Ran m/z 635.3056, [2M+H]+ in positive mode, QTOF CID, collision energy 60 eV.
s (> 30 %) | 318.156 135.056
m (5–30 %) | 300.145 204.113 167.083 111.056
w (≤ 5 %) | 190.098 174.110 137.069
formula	C15H19N5O3
precursor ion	C30H39N10O6+
fragments	318.156 C15H20N5O3+; 204.113 C11H14N3O+; 167.083 C8H11N2O2+; 135.056 C7H7N2O+; 111.056 C5H7N2O+
smiles	Cn1cc(OC2COCC2NC(=O)c2cc3n(n2)CCC3)cn1
name	N-[(3S,4S)-4-[(1-methyl-1H-pyrazol-4-yl)oxy]oxolan-3-yl]-4H,5H,6H-pyrrolo[1,2-b]pyrazole-2-carboxamide
